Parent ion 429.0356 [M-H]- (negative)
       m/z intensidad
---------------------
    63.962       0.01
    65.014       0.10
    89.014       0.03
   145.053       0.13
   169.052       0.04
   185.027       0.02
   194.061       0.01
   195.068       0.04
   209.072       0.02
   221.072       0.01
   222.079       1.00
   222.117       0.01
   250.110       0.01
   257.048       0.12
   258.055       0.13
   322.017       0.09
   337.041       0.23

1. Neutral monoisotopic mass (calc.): 430.0424
2. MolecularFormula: C17H19ClN2O5S2
3. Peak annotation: 337.041 C15H14ClN2O3S-
4. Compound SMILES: COc1ccc(S(=O)(=O)Nc2ccc(Cl)c(N3CCCS3(=O)=O)c2)cc1C
5. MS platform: Orbitrap ID-X
6. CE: NCE 60
